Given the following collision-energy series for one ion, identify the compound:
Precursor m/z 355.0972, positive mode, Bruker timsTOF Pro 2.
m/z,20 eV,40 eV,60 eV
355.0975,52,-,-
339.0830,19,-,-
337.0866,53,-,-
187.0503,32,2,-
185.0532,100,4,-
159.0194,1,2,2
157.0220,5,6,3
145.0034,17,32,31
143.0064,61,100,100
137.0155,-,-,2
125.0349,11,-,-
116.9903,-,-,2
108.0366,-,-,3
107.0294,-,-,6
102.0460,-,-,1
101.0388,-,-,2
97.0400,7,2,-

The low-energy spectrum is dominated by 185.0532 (C10H11ClF+), the high-energy spectrum by 143.0064 (C7H5ClF+).
What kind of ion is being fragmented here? [M+H]+
Which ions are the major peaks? 337.0866 C15H15ClFN4O2+, 185.0532 C10H11ClF+, 143.0064 C7H5ClF+
Determine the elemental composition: C15H16ClFN4O3
Tentative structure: CC(C)C(NC(=O)Cn1cc(C(=O)O)nn1)c1ccc(Cl)cc1F
